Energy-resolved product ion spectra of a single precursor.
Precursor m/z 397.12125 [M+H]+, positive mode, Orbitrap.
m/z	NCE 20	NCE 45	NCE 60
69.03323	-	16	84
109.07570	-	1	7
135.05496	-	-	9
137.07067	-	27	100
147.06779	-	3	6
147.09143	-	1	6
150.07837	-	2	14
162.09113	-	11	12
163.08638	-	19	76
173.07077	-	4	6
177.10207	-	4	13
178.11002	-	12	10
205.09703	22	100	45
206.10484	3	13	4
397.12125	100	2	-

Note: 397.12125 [C21H21N2O4S+] is the top peak at low CE, replaced by 137.07067 [C7H9N2O+] once the energy is high.
Fragments: 206.10484 C11H14N2O2+, 205.09703 C11H13N2O2+, 178.11002 C10H14N2O+, 177.10207 C10H13N2O+, 163.08638 C9H11N2O+, 162.09113 C10H12NO+, 150.07837 C8H10N2O+, 137.07067 C7H9N2O+
Formula: C21H20N2O4S
Smiles: COc1cc(NS(=O)(=O)c2ccc3ccccc3c2)ccc1N1CCCC1=O
